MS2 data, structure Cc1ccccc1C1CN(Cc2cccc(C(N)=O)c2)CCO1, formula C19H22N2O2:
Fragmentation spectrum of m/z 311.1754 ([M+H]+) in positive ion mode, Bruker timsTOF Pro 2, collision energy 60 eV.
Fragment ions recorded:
s, 30-100%: 77.040 [C6H5+] 79.055 [C6H7+] 106.066 [C7H8N+] 134.061 [C8H8NO+] | m, 5-30%: 78.037 80.050 [C5H6N+] 89.039 [C7H5+] 91.055 [C7H7+] 92.050 [C6H6N+] 104.050 [C7H6N+] 107.050 [C7H7O+] 116.050 [C8H6N+] 130.066 [C9H8N+] 131.073 [C9H9N+] 144.082 [C10H10N+] 146.097 [C10H12N+]
Collision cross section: 179.9
